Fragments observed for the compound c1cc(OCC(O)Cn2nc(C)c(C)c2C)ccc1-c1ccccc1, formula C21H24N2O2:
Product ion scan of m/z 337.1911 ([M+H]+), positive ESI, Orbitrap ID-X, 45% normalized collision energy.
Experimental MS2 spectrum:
110.084 = 0.10 C6H10N2+, 111.092 = 0.19 C6H11N2+, 123.092 = 0.50 C7H11N2+, 124.099 = 0.07 C7H12N2+, 149.107 = 0.08 C9H13N2+, 151.123 = 0.08 C9H15N2+, 166.078 = 0.05 C13H10+, 167.118 = 1.00 C9H15N2O+, 181.101 = 0.05 C14H13+, 191.085 = 0.09 C15H11+, 209.096 = 0.05 C15H13O+, 337.191 = 0.04 C21H25N2O2+
